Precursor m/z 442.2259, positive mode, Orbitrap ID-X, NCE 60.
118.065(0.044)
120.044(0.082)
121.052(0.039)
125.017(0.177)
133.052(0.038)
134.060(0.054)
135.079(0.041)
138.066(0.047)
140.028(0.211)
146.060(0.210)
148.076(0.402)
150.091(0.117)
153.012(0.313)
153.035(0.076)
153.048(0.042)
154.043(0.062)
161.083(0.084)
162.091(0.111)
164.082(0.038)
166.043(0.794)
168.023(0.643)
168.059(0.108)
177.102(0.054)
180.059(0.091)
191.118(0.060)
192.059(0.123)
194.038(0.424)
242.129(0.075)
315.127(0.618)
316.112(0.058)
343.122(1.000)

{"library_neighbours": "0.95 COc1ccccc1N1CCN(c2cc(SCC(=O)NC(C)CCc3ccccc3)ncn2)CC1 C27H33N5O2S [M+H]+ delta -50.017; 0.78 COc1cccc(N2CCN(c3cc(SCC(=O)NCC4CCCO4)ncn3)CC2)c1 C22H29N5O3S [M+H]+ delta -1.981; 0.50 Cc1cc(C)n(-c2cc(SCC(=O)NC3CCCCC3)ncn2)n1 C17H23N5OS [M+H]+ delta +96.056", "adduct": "[M+H]+", "formula": "C23H31N5O2S", "precursor_ion": "C23H32N5O2S+", "fragments": "343.122 C17H19N4O2S+; 168.023 C6H6N3OS+; 166.043 C7H8N3S+", "smiles": "COc1ccccc1N1CCN(c2cc(SCC(=O)NC3CCCCC3)ncn2)CC1", "name": "N-CYCLOHEXYL-2-({6-[4-(2-METHOXYPHENYL)PIPERAZIN-1-YL]PYRIMIDIN-4-YL}SULFANYL)ACETAMIDE"}
